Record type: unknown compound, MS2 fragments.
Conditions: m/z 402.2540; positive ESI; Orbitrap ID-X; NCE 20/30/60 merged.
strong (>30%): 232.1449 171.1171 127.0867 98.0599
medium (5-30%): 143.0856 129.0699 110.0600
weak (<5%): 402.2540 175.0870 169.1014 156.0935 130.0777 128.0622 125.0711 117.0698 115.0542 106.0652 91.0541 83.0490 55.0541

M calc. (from [M+H]+): 402.2540 - 1.0073 = 401.2467 Da
Q: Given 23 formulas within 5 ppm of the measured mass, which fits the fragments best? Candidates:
C26H31N3O 0.0 ppm, 100%
C16H29F2N9O +1.0 ppm, 99%
C23H32FN3O2 -2.8 ppm, 100%
C14H34F2N7O2P -3.1 ppm, 81%
C12H36N9O2PS +4.2 ppm, 81%
Tied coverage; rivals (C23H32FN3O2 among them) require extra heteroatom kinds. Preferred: C26H31N3O, 0.0 ppm, RDBE 13.
Annotated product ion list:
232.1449 C13H18N3O+, loss of C13H14
171.1171 C13H15+, loss of C13H17N3O
143.0856 C11H11+, loss of C15H21N3O
129.0699 C10H9+, loss of C16H23N3O
127.0867 C6H11N2O+, loss of C20H21N
110.0600 C6H8NO+, loss of C20H24N2
98.0599 C5H8NO+, loss of C21H24N2
The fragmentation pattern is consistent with O=C1NCN(c2ccccc2)C12CCN(C1CCC3CCCc4cccc1c43)CC2, formula C26H31N3O.
Record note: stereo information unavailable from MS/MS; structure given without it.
